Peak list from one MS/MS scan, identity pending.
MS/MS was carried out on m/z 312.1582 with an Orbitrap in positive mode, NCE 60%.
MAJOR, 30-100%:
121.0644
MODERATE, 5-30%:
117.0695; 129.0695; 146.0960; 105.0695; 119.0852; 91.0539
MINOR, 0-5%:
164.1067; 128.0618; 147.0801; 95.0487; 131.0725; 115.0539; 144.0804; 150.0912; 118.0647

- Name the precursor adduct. [M+H]+
- Proposed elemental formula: C19H21NO3
- Structure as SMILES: c1cc(OC)ccc1CC(=O)NCC1Cc2ccccc2CO1
